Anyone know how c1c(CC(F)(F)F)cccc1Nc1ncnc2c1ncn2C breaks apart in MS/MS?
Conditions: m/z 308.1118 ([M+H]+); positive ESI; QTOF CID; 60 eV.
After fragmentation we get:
79.0301  45, 81.0455  30, 106.0404  80, 106.0657  85 [C7H8N+], 108.0563  31, 109.0453  83, 116.0499  23, 133.0514  100 [C6H5N4+], 155.0567  24, 175.0612  41 [C8H8F3N+], 180.0562  25, 197.0838  19, 224.0939  56 [C12H10N5+], 238.1091  93 [C13H12N5+], 241.0887  33, 248.0941  18 [C14H10N5+]
Collision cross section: 165.9
